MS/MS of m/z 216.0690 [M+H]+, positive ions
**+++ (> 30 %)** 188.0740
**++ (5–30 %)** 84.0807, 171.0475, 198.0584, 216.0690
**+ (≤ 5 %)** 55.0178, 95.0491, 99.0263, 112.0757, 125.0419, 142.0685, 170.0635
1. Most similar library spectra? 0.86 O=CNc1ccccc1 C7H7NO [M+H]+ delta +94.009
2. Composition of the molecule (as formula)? C9H13NO3S
3. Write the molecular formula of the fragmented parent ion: C9H14NO3S+
4. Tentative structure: O=C(O)C1CSC2(CCCC2)C(=O)N1
5. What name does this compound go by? (8S)-10-OXO-6-THIA-9-AZASPIRO[4.5]DECANE-8-CARBOXYLIC ACID
6. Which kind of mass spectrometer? Orbitrap ID-X
7. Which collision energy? NCE 20%
